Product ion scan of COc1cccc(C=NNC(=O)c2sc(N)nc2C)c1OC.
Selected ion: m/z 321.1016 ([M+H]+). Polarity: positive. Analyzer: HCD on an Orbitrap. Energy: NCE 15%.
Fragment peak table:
++ [5-30%] | 115.0324 [C4H7N2S+] 141.0117 [C5H5N2OS+] 207.0766 [C10H11N2O3+]
+++ [>30%] | 321.1016 [C14H17N4O3S+]
